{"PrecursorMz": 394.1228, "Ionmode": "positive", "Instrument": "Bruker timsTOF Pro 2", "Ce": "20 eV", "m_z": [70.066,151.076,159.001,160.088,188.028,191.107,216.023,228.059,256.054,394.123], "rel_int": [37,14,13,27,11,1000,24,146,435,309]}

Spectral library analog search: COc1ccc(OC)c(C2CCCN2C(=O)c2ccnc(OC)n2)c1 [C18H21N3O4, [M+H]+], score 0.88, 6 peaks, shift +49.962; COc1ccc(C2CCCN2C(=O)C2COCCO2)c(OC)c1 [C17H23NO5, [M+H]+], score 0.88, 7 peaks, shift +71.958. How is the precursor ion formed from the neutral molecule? [M+H]+. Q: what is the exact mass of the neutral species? 393.1143. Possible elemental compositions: C21H16F5NO (+0.8 ppm), C26H16FNO2 (-2.5 ppm), C14H23ClF3NO6 (-2.7 ppm), C20H21ClFNO4 (+3.1 ppm); 147 CHNOPSFCl formulas within 10 ppm. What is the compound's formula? C20H21ClFNO4. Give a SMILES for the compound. COc1ccc(C2CCCN2C(=O)COc2ccc(F)cc2Cl)cc1OC.
